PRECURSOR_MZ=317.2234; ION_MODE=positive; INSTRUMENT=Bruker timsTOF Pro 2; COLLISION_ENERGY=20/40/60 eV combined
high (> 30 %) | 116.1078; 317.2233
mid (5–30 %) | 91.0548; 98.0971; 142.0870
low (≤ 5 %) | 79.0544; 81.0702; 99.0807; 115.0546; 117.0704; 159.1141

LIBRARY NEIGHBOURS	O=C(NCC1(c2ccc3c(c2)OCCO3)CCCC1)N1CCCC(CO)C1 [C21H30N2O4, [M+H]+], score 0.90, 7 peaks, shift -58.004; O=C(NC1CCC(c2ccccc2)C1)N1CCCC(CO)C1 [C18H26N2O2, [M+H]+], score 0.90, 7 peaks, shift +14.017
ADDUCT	[M+H]+
FORMULA	C19H28N2O2
PRECURSOR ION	C19H29N2O2+
DIAGNOSTIC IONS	91.0548 = benzyl/tropylium
SMILES	c1ccccc1CC1(CNC(=O)N2CCC(CO)CC2)CCC1
